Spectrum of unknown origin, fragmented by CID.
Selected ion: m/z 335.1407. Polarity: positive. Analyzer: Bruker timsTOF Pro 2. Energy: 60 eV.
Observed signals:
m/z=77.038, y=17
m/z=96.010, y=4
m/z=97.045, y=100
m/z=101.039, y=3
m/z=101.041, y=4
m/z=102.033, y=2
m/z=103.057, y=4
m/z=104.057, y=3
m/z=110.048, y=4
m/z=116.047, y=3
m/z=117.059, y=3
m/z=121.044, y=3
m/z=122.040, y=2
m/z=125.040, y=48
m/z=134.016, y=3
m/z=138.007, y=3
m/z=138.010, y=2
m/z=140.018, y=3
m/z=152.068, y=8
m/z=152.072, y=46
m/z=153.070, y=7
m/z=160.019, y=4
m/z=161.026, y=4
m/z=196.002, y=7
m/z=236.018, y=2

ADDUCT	[M+H]+
FORMULA	C17H19FN2O4
GROUPS	carboxylic acid; amide; benzene ring; aryl fluoride
SMILES	c1(C(=O)NC(CC(=O)O)c2ccc(F)cc2)cc(C(C)(C)C)on1
NAME	3-[(5-tert-butyl-1,2-oxazol-3-yl)formamido]-3-(4-fluorophenyl)propanoic acid
